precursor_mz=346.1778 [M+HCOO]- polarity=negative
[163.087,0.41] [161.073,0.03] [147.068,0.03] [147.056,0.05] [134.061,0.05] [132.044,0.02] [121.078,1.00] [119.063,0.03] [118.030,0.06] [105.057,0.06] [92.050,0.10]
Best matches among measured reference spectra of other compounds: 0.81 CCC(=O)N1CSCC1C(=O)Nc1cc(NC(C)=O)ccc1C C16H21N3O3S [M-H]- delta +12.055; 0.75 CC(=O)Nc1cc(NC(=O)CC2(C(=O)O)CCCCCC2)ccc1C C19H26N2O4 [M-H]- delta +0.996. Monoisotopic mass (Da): 301.1790. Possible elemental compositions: C8H25FN7O2P (+1.5 ppm), C17H23N3O2 (+1.9 ppm), C14H27ClF3N (+3.9 ppm), C16H28ClNO2 (-4.2 ppm), C14H27N3O2S (-9.3 ppm); 14 CHNOPSFCl formulas within 10 ppm. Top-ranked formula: C17H23N3O2. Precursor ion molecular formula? C18H24N3O4-. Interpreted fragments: 163.087 C9H11N2O-, 121.078 C7H9N2-, 92.050 C6H6N-. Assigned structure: CC(=O)Nc1cccc(CNC(=O)NCC2CC=CCC2)c1. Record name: N-{3-[({[(cyclohex-3-en-1-yl)methyl]carbamoyl}amino)methyl]phenyl}acetamide. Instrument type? Bruker timsTOF Pro 2. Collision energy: 60 eV. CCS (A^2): 184.1.
